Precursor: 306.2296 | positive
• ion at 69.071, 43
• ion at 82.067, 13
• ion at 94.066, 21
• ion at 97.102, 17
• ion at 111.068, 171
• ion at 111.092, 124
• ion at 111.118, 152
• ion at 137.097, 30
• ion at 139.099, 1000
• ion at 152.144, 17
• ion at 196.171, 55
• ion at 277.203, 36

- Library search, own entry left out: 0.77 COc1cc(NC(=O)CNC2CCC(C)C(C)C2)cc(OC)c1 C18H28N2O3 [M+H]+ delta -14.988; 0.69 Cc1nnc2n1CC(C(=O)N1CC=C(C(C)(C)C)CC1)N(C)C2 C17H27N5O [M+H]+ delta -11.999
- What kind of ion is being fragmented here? [M+H]+
- Candidate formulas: C16H27N5O (+2.5 ppm), C15H32ClN3O (-3.5 ppm), C16H35NS2 (+4.0 ppm); 7 CHNOPSFCl formulas within 10 ppm
- What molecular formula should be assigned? C16H27N5O
- Peak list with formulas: 196.171 C12H22NO+, 139.099 C6H11N4+, 111.118 C8H15+, 111.092 C6H11N2+, 111.068 C4H7N4+
- Molecular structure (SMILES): NCC(C(=O)N1CCCn2nncc2C1)C1CCCCCC1
- What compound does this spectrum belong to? 3-amino-2-cycloheptyl-1-{4H,5H,6H,7H,8H-[1,2,3]triazolo[1,5-a][1,4]diazepin-5-yl}propan-1-one
- Which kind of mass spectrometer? Bruker timsTOF Pro 2
- Which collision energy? 40 eV
- Collision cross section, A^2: 179.0
